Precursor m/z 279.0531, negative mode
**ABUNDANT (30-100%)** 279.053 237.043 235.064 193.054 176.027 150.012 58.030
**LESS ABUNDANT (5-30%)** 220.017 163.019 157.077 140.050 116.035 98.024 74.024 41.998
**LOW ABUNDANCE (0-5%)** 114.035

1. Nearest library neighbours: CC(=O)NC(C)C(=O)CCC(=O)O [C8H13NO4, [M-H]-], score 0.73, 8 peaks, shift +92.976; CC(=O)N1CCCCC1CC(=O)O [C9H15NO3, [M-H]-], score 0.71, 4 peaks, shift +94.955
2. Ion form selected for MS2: [M-H]-
3. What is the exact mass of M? 280.0615
4. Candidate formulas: C9H17ClF3O2P (-1.1 ppm), C11H15ClF2N2S (-3.1 ppm), C13H13ClN2O3 (-3.9 ppm); 23 CHNOPSFCl formulas within 5 ppm
5. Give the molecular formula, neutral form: C13H13ClN2O3
6. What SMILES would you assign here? CC(=O)NC(Cc1c[nH]c2c(Cl)cccc12)C(=O)O
7. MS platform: Orbitrap ID-X, MSn scans merged into one pseudo-MS2
8. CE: NCE 20/30/40/60 merged
